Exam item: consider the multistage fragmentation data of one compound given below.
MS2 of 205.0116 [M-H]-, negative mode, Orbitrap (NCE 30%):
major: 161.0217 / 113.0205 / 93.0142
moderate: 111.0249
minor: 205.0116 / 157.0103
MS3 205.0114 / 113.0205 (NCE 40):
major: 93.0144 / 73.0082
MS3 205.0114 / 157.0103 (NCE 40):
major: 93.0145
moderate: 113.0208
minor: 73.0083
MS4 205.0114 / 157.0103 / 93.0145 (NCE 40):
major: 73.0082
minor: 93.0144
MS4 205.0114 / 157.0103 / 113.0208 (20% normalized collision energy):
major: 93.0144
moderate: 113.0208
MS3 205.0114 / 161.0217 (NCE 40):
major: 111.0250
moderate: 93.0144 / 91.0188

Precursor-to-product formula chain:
C8H4F3O3-, minus C2HFO3 gives C6H3F2-
C8H4F3O3-, minus CHFO gives C7H3F2O2-, minus CHFO2 gives C6H2F-
C8H4F3O3-, minus CHFO gives C7H3F2O2-, minus CO2 gives C6H3F2-
C8H4F3O3-, minus CO2 gives C7H4F3O-
State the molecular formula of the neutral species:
C8H5F3O3
SMILES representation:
O=C(O)c1cc(F)cc(OC(F)F)c1
So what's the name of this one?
3-(difluoromethoxy)-5-fluorobenzoic acid
